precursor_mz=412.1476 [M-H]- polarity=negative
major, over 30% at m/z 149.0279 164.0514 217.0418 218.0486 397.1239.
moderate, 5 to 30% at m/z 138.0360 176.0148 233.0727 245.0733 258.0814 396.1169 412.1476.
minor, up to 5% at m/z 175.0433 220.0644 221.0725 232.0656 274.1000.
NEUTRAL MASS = 413.1551
FORMULA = C22H21F2N3O3
GROUPS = amide; methoxy; benzene ring; indole; aryl fluoride
SMILES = COc1ccc(F)c2[nH]c(C(=O)N3CCCN(C(=O)c4cccc(F)c4)CC3)cc12
NAME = 7-fluoro-2-[4-(3-fluorobenzoyl)-1,4-diazepane-1-carbonyl]-4-methoxy-1H-indole
INSTRUMENT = Bruker timsTOF Pro 2
COLLISION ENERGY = 40 eV
CCS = 191.5
